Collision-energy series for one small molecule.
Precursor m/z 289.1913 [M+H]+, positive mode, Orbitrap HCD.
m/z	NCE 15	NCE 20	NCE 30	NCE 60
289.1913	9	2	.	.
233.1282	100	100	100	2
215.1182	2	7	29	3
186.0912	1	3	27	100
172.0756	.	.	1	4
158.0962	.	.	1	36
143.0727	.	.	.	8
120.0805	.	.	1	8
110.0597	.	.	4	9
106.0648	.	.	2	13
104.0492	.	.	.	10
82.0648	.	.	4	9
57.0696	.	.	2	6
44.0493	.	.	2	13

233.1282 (C13H17N2O2+) dominates at low energy and 186.0912 (C12H12NO+) at high energy.
1. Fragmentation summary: 233.1282 C13H17N2O2+; 215.1182 C13H15N2O+; 186.0912 C12H12NO+; 158.0962 C11H12N+; 106.0648 C7H8N+; 104.0492 C7H6N+; 44.0493 C2H6N+
2. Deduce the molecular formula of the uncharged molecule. C17H24N2O2
3. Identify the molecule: tert-Butyl (3aR,6aR)-2-phenylhexahydropyrrolo[3,4-c]pyrrole-3a(1H)-carboxylate
4. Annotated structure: CC(C)(C)OC(=O)C12CNCC1CN(c1ccccc1)C2
